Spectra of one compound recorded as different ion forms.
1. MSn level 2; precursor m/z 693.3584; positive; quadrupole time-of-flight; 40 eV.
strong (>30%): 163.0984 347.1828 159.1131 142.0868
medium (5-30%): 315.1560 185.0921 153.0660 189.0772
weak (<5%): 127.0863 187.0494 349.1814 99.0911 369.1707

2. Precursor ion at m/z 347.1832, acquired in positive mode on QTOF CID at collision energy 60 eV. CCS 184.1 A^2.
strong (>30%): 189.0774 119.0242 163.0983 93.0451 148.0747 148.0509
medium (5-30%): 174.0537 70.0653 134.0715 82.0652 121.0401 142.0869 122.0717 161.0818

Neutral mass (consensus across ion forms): 346.1756 from 693.3584 as [2M+H]+, 346.1759 from 347.1832 as [M+H]+
Formula	C16H22N6O3
Fragments	from the [2M+H]+ precursor, 347.1828 C16H23N6O3+, 315.1560 C15H19N6O2+, 163.0984 C8H11N4+, 159.1131 C7H15N2O2+, 142.0868 C7H12NO2+
Smiles	COC(=O)N1CCCC(NC(=O)Nc2cnc3c(c2)c(C)nn3C)C1
Name	methyl 3-[({1,3-dimethyl-1H-pyrazolo[3,4-b]pyridin-5-yl}carbamoyl)amino]piperidine-1-carboxylate
